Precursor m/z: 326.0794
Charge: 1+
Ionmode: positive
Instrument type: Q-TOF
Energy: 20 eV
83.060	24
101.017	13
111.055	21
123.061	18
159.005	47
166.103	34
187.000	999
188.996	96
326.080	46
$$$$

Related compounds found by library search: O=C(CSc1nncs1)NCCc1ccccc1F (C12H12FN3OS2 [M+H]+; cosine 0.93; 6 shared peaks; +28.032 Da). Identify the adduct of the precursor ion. [M+H]+. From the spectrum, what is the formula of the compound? C14H16FN3OS2. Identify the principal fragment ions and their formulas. 187.000 C6H7N2OS2+, 166.103 C10H13FN+, 159.005 C5H7N2S2+. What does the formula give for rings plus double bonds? 8. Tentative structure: Cc1nnc(SC(C)C(=O)NCCc2ccc(F)cc2)s1. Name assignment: N-[2-(4-fluorophenyl)ethyl]-2-[(5-methyl-1,3,4-thiadiazol-2-yl)sulfanyl]propanamide.
